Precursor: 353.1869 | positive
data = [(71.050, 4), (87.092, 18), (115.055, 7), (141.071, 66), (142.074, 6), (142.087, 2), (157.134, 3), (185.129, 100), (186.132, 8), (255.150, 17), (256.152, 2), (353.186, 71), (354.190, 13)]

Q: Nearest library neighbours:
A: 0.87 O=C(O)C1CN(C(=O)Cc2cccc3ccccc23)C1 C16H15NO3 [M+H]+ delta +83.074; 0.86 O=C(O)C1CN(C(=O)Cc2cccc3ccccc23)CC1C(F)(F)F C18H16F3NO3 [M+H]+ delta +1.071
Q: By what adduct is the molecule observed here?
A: [M+H]+
Q: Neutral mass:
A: 352.1787
Q: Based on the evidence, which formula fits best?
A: C21H24N2O3
Q: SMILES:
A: O=C(Cc1cccc2ccccc12)N1CCN(C(=O)C2CCCO2)CC1
Q: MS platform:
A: Bruker timsTOF Pro 2
Q: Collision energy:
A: stepped 20/40/60 eV
Q: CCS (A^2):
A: 182.2
